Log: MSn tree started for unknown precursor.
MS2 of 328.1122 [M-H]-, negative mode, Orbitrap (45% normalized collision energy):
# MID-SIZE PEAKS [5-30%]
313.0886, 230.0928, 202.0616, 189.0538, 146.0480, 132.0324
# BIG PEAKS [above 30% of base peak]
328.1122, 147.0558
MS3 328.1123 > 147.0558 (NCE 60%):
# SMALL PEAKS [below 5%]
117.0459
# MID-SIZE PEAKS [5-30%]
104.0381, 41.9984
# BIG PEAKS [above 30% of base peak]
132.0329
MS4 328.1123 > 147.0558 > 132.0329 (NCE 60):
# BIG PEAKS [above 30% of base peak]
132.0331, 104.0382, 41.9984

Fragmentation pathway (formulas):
C17H18N3O2S- -(C9H11NOS)-> C8H7N2O- -(CH3)-> C7H4N2O-
{"formula": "C17H19N3O2S", "smiles": "CC(CNC(=O)c1ccc2[nH]c(=O)n(C)c2c1)Cc1cccs1"}
